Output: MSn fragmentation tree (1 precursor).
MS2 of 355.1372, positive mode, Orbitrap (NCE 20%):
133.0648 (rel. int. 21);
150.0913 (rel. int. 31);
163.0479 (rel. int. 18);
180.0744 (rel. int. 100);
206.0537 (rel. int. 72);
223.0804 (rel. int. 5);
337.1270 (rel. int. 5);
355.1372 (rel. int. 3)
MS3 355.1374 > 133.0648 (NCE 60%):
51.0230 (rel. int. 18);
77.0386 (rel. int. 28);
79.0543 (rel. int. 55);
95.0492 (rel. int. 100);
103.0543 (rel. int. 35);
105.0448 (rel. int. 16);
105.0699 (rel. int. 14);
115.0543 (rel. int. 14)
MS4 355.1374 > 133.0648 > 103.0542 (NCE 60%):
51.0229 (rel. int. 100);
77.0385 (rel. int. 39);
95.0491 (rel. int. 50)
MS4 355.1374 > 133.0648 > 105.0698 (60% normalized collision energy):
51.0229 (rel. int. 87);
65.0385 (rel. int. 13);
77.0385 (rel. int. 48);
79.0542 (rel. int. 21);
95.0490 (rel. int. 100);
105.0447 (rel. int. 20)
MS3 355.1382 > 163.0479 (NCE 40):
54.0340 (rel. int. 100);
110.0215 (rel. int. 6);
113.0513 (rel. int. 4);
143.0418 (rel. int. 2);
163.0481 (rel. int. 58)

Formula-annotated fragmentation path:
C16H18F3N4O2+ -(C7H9F3N4O)-> C9H9O+ -(CH2O)-> C8H7+
C16H18F3N4O2+ -(C7H9F3N4O)-> C9H9O+ -(CO)-> C8H9+
C16H18F3N4O2+ -(C10H12N2O2)-> C6H6F3N2+
Adduct	[M+H]+
Formula	C16H17F3N4O2
Smiles	O=C(NCc1nccn1CC(F)(F)F)NC1c2ccccc2CC1O
